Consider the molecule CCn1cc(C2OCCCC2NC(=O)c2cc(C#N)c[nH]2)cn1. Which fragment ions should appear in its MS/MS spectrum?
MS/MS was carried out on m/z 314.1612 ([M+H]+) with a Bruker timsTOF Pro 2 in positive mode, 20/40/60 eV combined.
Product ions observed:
<5%	119.025	314.161
5-30%	81.045	83.049	97.077	100.076	109.077	123.093	151.087	196.145	218.093
>30%	179.119
